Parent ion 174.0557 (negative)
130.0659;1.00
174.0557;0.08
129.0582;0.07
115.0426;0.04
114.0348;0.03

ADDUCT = [M-H]-
FORMULA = C10H9NO2
NEUTRAL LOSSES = CO2 (carbon dioxide) to 130.0659
SMILES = Cc1cccc2[nH]cc(C(=O)O)c12
INSTRUMENT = Orbitrap ID-X, MSn scans merged into one pseudo-MS2
COLLISION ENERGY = stepped or merged NCE 15/20/40/60
